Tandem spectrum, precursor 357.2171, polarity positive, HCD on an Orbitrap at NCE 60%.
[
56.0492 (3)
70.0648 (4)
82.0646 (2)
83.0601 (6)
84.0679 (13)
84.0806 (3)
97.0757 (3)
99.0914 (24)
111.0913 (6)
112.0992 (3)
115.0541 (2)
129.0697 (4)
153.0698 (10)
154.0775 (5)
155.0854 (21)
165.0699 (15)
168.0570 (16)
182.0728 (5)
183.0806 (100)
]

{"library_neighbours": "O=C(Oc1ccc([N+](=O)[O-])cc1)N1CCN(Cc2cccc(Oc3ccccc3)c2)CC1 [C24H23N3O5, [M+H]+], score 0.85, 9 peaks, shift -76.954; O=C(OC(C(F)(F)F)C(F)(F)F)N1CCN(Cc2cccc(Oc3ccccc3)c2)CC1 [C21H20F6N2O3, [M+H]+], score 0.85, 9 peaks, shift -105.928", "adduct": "[M+H]+", "neutral_mass": "356.2100", "formula": "C21H28N2O3", "fragments": "183.0806 C13H11O+; 155.0854 C12H11+; 99.0914 C5H11N2+", "rdbe": "9", "class": "Diphenylethers", "smiles": "OCCOCCN1CCN(Cc2cccc(Oc3ccccc3)c2)CC1"}
